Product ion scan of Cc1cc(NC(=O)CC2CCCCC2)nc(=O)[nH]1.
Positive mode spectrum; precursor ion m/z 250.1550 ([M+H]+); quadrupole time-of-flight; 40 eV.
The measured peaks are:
83.0607, Intensität 5 / 97.1017, Intensität 7 / 108.0561, Intensität 12 / 109.0404, Intensität 10 / 126.0667, Intensität 100
